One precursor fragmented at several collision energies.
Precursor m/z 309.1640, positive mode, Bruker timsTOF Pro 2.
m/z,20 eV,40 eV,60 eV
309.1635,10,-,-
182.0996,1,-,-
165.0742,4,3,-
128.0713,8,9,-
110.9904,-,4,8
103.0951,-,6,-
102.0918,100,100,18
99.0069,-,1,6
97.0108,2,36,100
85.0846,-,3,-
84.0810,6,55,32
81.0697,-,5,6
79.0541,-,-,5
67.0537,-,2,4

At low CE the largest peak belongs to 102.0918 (C5H12NO+); by high CE, 97.0108 (C5H5S+) is largest.
1. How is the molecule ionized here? [M+H]+
2. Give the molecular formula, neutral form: C16H24N2O2S
3. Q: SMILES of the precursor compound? O=C(NCC1(c2cccs2)CCCC1)N(CCO)C1CC1
